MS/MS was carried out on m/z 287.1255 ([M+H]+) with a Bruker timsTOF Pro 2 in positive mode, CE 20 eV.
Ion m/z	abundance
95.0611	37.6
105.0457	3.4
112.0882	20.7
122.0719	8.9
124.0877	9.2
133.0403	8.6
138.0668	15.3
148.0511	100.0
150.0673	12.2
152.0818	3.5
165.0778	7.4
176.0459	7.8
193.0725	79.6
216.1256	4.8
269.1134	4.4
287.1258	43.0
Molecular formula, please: C13H14N6O2. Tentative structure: CCc1cc(NC(=O)Cn2nc3ccccn3c2=O)[nH]n1. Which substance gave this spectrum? N-(3-ethyl-1H-pyrazol-5-yl)-2-{3-oxo-2H,3H-[1,2,4]triazolo[4,3-a]pyridin-2-yl}acetamide.
